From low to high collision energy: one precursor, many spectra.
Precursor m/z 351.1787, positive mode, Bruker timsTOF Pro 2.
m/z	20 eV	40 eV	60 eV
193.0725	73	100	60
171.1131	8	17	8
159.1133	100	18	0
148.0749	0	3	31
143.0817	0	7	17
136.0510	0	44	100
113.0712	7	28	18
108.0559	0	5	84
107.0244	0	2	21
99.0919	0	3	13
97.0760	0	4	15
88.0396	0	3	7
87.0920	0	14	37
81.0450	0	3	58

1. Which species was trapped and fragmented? [M+H]+
2. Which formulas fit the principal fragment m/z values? 193.0725 C8H9N4O2+, 171.1131 C8H15N2O2+, 159.1133 C7H15N2O2+, 143.0817 C6H11N2O2+, 113.0712 C5H9N2O+, 107.0244 C5H3N2O+, 99.0919 C5H11N2+, 97.0760 C5H9N2+
3. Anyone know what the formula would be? C15H22N6O4
4. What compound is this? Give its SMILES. CCOC(=O)N1CCN(Cc2nc3c([nH]2)c(=O)n(C)c(=O)n3C)CC1
